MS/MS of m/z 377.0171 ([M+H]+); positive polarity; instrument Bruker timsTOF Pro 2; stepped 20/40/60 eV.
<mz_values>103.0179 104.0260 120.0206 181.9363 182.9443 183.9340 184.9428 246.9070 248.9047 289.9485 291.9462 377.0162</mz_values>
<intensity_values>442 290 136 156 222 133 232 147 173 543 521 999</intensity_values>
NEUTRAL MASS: 376.0092
PRECURSOR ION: C13H18BrN2O4S+
FORMULA: C13H17BrN2O4S
RDBE: 6
GROUPS: amide, alcohol, sulfonamide, benzene ring, aryl bromide
SMILES: CN(C)S(=O)(=O)c1cc(C(=O)N2CC(C)(O)C2)ccc1Br
